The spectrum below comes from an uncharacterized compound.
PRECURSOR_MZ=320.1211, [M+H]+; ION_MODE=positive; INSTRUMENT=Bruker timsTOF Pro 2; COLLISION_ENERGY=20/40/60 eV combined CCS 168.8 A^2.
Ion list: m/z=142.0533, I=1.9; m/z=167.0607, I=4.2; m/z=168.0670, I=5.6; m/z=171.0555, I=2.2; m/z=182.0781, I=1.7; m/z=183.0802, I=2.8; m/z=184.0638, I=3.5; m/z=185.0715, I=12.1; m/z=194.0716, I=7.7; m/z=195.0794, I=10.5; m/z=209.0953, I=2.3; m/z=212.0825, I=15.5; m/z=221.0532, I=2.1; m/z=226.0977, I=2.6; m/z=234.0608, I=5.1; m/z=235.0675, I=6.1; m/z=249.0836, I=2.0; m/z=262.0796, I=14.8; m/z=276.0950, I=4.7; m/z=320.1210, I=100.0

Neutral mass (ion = [M+H]+): 320.1211 - 1.0073 = 319.1138 Da.
Of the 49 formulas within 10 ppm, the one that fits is C16H15F2N3O2 (+1.9 ppm, RDBE 10).
Peak-by-peak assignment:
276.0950 C14H12F2N3O+, loss of C2H4O
262.0796 C13H10F2N3O+, loss of C3H6O
235.0675 C12H9F2N2O+, loss of C4H7NO
234.0608 C12H8F2N2O+, loss of C4H8NO
194.0716 C12H8N3+, loss of C4H8F2O2
Note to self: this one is CC1CN(c2c(C#N)cnc3ccc(OC(F)F)cc23)CCO1, C16H15F2N3O2.
Positional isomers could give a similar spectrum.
